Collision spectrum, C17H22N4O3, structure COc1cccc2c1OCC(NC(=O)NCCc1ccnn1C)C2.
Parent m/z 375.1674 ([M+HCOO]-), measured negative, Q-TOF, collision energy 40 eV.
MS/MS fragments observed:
strong (>30%): 122.037 163.064 178.088
medium (5-30%): 95.063 162.054 221.095
weak (<5%): 129.034 133.030 149.054 167.091 179.095 206.067
